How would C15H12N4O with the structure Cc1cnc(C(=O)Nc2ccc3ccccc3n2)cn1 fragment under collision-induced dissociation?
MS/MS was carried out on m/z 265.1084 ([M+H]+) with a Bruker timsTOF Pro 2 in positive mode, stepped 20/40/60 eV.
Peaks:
66.035	4
93.045	41	C5H5N2+
95.061	4	C5H7N2+
101.039	5
121.040	11	C6H5N2O+
128.050	42	C9H6N+
146.061	5
171.056	9	C10H7N2O+
247.099	9	C15H11N4+
265.110	100	C15H13N4O+
